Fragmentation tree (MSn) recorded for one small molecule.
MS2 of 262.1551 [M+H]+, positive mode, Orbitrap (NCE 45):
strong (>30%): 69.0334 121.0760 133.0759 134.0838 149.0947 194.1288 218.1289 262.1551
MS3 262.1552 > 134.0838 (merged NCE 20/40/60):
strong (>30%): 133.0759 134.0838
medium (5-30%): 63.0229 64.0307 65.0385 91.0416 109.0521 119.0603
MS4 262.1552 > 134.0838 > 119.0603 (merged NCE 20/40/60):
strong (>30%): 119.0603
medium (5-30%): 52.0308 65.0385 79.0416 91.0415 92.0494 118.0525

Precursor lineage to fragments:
C14H20N3O2+ -(C6H10NO2)-> C8H10N2+ -(CH3)-> C7H7N2+
Question: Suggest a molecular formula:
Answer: C14H19N3O2
Question: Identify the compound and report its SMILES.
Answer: O=C(NCc1ccnc(N2CCOCC2)c1)C1CC1
